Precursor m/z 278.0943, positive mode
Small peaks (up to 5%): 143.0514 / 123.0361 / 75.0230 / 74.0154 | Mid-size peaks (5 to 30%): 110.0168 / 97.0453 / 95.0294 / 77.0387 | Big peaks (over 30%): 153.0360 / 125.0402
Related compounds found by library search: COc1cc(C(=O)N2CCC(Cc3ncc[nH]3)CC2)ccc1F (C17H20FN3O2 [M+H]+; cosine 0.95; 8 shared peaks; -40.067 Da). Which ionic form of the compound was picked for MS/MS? [M+H]+. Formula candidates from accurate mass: C8H15F4N3OS (-0.6 ppm), C13H12FN3O3 (+2.7 ppm), C11H17FNO4P (-3.2 ppm), C8H13ClFN7O (+5.8 ppm); 33 CHNOPSFCl formulas within 10 ppm. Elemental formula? C13H12FN3O3. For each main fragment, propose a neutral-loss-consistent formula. 153.0360 C8H6FO2+, 125.0402 C7H6FO+, 95.0294 C6H4F+. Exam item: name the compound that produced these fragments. 4-fluoro-3-methoxy-N-(6-methyl-2-oxo-1,2-dihydropyrimidin-4-yl)benzamide. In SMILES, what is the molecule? COc1cc(C(=O)Nc2cc(C)[nH]c(=O)n2)ccc1F. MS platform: Bruker timsTOF Pro 2. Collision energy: 40 eV.
